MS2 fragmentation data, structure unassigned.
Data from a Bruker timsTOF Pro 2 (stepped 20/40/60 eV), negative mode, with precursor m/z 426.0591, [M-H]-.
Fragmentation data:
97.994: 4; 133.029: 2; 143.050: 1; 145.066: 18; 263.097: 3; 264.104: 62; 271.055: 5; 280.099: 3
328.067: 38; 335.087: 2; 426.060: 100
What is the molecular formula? C20H17N3O4S2. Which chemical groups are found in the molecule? amide, aniline nitrogen, sulfonamide, benzene ring, furan, thiazole. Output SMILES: CCc1oc2ccccc2c1C(=O)Nc1ccc(S(=O)(=O)Nc2nccs2)cc1.
